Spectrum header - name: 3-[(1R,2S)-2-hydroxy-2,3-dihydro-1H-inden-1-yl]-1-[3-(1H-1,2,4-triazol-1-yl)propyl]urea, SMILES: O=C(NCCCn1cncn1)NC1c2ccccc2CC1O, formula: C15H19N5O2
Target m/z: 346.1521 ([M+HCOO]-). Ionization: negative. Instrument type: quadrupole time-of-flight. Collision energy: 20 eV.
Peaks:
{130.067, 41} C9H8N-
{148.076, 13} C9H10NO-
{282.137, 100} C15H16N5O-
{300.148, 48} C15H18N5O2-
